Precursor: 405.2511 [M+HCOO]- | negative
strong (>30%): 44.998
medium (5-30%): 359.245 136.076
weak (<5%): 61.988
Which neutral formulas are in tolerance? C20H32N4O2 (+1.0 ppm), C15H33ClN8 (+3.4 ppm), C19H36O6 (+4.7 ppm); 10 CHNOPSFCl formulas within 5 ppm. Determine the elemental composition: C20H32N4O2. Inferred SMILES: C1CN(C)CCC1N1CCC(NC(=O)Nc2cccc(COC)c2)CC1. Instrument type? Orbitrap ID-X. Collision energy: NCE 20%.
